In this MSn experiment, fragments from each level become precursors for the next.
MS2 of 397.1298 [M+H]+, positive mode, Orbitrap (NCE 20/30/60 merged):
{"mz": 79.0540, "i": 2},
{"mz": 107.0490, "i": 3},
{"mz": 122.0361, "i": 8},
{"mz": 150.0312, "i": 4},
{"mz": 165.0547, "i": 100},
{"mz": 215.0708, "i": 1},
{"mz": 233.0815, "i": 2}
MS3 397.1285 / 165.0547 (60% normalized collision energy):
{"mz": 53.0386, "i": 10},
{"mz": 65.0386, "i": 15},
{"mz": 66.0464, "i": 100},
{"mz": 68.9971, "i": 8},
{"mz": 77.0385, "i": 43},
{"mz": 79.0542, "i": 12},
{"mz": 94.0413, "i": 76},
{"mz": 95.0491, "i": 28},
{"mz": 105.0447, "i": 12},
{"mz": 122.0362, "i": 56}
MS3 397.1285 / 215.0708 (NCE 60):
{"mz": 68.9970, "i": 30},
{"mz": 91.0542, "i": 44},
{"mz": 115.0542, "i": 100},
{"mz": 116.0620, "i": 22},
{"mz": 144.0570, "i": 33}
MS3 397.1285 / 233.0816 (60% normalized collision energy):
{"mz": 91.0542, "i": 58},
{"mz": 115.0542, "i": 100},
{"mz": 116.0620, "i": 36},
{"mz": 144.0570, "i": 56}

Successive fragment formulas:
C22H21O7+, minus C13H12O4 gives C9H9O3+
C22H21O7+, minus C9H10O4 gives C13H11O3+
C22H21O7+, minus C9H8O3 gives C13H13O4+
Deduce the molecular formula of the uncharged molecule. C22H20O7. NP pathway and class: Polyketides / Chromanes / Azaphilones. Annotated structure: C1(C=CC)=CC2=CC(=O)C(C)(OC(=O)c3c(C)cc(O)cc3OC)C(=O)C2=CO1. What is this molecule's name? [7-methyl-6,8-dioxo-3-[(E)-prop-1-enyl]isochromen-7-yl] 4-hydroxy-2-methoxy-6-methylbenzoate. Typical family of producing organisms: Trichocomaceae.
